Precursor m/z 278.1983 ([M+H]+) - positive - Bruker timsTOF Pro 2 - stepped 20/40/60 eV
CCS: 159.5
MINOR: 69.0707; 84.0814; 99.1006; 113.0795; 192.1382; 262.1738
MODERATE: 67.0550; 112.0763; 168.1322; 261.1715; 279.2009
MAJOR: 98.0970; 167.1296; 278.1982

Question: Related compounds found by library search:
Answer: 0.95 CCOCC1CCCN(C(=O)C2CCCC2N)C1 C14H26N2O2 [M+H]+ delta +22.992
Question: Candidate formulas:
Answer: C14H23N5O (+2.8 ppm), C13H28ClN3O (-3.8 ppm), C13H27NO5 (+7.6 ppm), C11H27N5OS (-9.4 ppm); 7 CHNOPSFCl formulas within 10 ppm
Question: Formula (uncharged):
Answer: C14H23N5O
Question: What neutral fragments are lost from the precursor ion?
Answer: H3N (ammonia) to 261.1715
Question: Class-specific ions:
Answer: 84.0814 = tetrahydropyridinium (piperidine type)
Question: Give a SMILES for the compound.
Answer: NC1CCC(C(=O)N2CCCC(Cn3cncn3)C2)C1
